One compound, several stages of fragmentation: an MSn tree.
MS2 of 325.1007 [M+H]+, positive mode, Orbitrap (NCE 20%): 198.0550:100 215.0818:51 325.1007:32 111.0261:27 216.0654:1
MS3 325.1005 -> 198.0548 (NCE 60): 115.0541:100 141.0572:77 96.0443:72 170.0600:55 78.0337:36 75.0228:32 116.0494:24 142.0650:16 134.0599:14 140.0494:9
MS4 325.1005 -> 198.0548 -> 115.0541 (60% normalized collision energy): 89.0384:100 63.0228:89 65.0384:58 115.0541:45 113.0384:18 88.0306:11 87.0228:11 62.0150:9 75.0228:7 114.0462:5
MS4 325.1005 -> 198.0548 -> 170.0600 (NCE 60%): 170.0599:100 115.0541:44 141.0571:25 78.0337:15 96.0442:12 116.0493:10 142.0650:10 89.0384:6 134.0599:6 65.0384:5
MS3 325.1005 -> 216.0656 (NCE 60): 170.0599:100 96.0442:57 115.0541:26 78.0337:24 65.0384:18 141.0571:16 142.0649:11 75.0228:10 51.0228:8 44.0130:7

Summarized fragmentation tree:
C18H17N2O2S+ -(C6H9NS)-> C12H8NO2+ -(CO)-> C11H8NO+
formula: C18H16N2O2S
name: 3-(pyridin-2-yloxy)-N-[2-(thiophen-2-yl)ethyl]benzamide
smiles: O=C(NCCc1cccs1)c1cccc(Oc2ccccn2)c1
